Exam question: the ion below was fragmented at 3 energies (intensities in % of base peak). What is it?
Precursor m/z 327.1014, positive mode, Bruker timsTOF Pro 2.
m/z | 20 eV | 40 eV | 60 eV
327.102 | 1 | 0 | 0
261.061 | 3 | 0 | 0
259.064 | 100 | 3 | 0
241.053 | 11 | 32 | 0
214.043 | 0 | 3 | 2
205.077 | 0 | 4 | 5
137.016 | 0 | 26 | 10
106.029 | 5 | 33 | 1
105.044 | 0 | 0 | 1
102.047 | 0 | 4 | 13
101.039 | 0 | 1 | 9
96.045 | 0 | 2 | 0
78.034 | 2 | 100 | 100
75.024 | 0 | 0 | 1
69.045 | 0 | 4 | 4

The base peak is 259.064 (C14H12ClN2O+) when the collision energy is low and 78.034 (C5H4N+) when it is high.
Adduct: [M+H]+
Formula: C17H15ClN4O
Smiles: C(NC(=O)c1ccccn1)C(c1ccc(Cl)cc1)n1ccnc1
